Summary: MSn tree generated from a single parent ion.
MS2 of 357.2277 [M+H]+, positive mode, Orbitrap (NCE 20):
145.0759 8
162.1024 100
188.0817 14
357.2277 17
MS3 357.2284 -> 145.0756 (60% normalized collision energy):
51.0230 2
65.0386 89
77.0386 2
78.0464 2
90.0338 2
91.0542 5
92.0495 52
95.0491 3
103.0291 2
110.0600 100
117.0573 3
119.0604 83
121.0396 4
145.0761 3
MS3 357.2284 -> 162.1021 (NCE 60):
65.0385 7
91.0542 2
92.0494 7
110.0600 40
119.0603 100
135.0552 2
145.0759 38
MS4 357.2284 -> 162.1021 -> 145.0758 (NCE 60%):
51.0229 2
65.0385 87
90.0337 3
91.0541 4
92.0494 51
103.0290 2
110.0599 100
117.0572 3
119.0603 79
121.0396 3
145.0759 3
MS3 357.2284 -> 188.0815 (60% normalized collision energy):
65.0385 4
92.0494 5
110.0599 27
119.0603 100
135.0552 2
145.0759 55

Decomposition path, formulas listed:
C20H29N4O2+ -(C11H20N2O2)-> C9H9N2+
C20H29N4O2+ -(C11H17NO2)-> C9H12N3+ -(H3N)-> C9H9N2+
C20H29N4O2+ -(C10H19NO)-> C10H10N3O+
FORMULA: C20H28N4O2
SMILES: O1CCC2(CC1)CCC(NC(=O)NCc1cn3cc(C)ccc3n1)CC2
